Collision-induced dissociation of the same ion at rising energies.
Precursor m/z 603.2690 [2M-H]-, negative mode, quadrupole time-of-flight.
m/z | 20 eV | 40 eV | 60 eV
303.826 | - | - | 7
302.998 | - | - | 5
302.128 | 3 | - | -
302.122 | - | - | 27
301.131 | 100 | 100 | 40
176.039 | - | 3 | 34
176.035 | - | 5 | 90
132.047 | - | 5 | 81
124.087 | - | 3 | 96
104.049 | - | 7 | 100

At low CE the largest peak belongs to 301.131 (C15H17N4O3-); by high CE, 104.049 (C7H6N-) is largest.
1. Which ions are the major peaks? 301.131 C15H17N4O3-; 176.035 C9H6NO3-; 132.047 C8H6NO-; 124.087 C6H10N3-; 104.049 C7H6N-
2. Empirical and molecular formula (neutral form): C15H18N4O3
3. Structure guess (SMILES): c1cc(CNC(=O)Nc2c(C)nn(C)c2C)cc(C(=O)O)c1
4. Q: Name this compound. 3-({[(1,3,5-trimethyl-1H-pyrazol-4-yl)carbamoyl]amino}methyl)benzoic acid
